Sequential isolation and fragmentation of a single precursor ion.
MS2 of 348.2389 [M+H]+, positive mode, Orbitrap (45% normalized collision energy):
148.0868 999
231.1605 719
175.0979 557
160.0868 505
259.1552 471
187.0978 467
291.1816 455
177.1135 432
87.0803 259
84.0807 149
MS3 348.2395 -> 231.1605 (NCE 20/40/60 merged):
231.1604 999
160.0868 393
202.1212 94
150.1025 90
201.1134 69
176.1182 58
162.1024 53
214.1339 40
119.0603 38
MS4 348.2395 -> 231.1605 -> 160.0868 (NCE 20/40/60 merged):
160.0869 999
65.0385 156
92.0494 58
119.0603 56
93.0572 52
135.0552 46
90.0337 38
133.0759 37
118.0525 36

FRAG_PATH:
C18H30N5O2+ -(C5H11NO2)-> C13H19N4+ -(C4H9N)-> C9H10N3+
Deduce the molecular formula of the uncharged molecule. C18H29N5O2. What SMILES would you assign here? CCC(C)(OC)C(=O)N1CCc2nc(N3CCN(C)CC3)ncc2C1.
